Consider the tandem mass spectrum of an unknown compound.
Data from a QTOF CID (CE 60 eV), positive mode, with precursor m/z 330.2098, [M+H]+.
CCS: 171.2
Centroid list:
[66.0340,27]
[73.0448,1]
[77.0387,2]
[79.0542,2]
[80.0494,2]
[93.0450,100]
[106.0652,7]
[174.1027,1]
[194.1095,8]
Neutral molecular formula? C18H24FN5. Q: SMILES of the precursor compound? n1cncc(CN2CC(F)CC2CN(C)Cc2ncccc2C)c1.
